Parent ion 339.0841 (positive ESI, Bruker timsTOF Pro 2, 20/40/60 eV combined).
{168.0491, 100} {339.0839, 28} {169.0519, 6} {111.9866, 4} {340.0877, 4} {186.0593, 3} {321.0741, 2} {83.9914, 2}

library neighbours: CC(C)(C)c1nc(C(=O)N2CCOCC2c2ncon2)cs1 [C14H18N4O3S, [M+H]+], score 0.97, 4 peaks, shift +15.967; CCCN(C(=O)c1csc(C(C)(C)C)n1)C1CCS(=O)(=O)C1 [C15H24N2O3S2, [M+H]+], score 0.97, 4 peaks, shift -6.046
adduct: [M+H]+
formula: C15H18N2O3S2
smiles: c1(NC(=O)c2csc(C(C)(C)C)n2)ccccc1S(C)(=O)=O
name: 2-tert-butyl-N-(2-methanesulfonylphenyl)-1,3-thiazole-4-carboxamide
